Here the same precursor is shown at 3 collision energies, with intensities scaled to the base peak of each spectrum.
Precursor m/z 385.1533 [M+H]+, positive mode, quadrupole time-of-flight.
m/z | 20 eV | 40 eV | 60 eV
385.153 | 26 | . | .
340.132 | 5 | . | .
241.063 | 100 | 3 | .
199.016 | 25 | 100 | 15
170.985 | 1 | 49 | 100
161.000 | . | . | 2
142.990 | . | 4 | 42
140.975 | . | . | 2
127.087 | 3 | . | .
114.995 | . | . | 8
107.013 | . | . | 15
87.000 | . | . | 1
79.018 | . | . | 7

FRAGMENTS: 241.063 C12H14ClO3+, 199.016 C9H8ClO3+, 107.013 C6H3O2+
FORMULA: C18H25ClN2O5
SMILES: CCCOc1c(Cl)cc(C(=O)N2CCCC(O)(C(N)=O)C2)cc1OCC
